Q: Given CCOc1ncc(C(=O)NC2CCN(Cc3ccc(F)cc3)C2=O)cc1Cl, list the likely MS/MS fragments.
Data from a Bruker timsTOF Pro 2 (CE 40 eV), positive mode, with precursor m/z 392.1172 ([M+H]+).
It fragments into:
strong (>30%): 184.017 155.985
medium (5-30%): 127.990 109.045
